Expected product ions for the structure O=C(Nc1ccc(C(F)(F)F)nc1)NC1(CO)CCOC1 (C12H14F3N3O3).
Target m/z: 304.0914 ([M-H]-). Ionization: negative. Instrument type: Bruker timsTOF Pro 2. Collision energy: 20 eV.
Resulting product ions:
    142.051 (100)
    161.033 (82)
    162.054 (3)
